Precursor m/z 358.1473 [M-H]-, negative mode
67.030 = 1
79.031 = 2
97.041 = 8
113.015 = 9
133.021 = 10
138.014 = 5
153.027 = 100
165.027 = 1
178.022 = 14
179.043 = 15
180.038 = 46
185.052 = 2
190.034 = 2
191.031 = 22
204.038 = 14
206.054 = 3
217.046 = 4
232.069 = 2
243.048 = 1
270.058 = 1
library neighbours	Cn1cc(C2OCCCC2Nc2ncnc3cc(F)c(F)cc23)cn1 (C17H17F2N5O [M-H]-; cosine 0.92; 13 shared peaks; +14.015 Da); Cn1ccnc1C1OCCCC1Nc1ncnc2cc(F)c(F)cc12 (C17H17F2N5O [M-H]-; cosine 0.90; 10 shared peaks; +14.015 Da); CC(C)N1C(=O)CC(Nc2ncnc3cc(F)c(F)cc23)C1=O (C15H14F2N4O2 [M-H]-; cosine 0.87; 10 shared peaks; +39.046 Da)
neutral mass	359.1558
formula	C18H19F2N5O
fragments	204.038 C10H4F2N3-, 180.038 C8H4F2N3-, 179.043 C9H5F2N2-, 178.022 C8H2F2N3-, 97.041 C4H5N2O-
smiles	CCn1ccnc1C1OCCCC1Nc1ncnc2cc(F)c(F)cc12
name	N-[(2S,3S)-2-(1-ethyl-1H-imidazol-2-yl)oxan-3-yl]-6,7-difluoroquinazolin-4-amine
instrument	Bruker timsTOF Pro 2
collision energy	60 eV
ccs	182.4
